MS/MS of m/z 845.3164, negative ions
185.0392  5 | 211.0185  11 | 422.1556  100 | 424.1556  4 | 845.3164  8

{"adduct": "[2M-H]-", "formula": "C23H25N3O3S", "fragments": "211.0185 C8H7N2O3S-; 185.0392 C7H9N2O2S-", "groups": "sulfonamide; urea; benzene ring", "smiles": "NS(=O)(=O)c1cccc(CNC(=O)NCCC(c2ccccc2)c2ccccc2)c1", "instrument": "Bruker timsTOF Pro 2", "collision_energy": "stepped 20/40/60 eV", "ccs": "281.4"}
